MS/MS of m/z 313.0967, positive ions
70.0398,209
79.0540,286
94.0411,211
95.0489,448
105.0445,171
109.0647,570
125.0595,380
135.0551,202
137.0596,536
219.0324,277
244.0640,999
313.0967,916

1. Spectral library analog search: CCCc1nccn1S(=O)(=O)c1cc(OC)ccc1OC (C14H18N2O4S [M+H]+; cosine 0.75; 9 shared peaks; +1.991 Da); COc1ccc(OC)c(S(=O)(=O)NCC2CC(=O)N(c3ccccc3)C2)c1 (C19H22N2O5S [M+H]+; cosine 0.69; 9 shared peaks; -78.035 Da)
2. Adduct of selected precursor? [M+H]+
3. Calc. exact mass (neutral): 312.0892
4. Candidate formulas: C12H16N4O4S (+0.6 ppm), C10H18FN2O6P (+2.5 ppm), C9H17FN4O5S (-3.0 ppm), C13H12N8S (-3.7 ppm); 29 CHNOPSFCl formulas within 5 ppm
5. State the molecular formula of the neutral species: C12H16N4O4S
6. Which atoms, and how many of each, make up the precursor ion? C12H17N4O4S+
7. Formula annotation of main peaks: 244.0640 C10H14NO4S+, 219.0324 C9H7N4OS+, 137.0596 C8H9O2+, 125.0595 C7H9O2+, 109.0647 C7H9O+, 95.0489 C6H7O+, 94.0411 C6H6O+, 79.0540 C6H7+
8. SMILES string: C(CNS(=O)(=O)c1ccc(OC)c(OC)c1)n1cncn1
9. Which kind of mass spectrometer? Orbitrap ID-X, MSn scans merged into one pseudo-MS2
10. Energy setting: NCE 20/30/40/60 merged
